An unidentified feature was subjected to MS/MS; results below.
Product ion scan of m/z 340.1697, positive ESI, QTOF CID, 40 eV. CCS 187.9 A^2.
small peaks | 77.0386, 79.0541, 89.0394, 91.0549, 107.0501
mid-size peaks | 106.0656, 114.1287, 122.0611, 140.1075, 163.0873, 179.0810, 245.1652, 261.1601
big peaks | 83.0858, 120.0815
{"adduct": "[M+H]+", "neutral_mass": "339.1617", "precursor_ion": "C16H26N3O3S+", "fragments": "245.1652 C15H21N2O+, 163.0873 C9H11N2O+, 140.1075 C8H14NO+, 122.0611 C7H8NO+, 120.0815 C8H10N+, 114.1287 C7H16N+, 106.0656 C7H8N+, 83.0858 C6H11+", "diagnostic_ions": "91.0549 = benzyl/tropylium", "formula": "C16H25N3O3S", "rdbe": "6", "groups": "sulfonamide, urea, benzene ring", "smiles": "CNS(=O)(=O)c1ccc(CNC(=O)N(C)CC2CCCC2)cc1", "name": "3-(cyclopentylmethyl)-3-methyl-1-{[4-(methylsulfamoyl)phenyl]methyl}urea"}
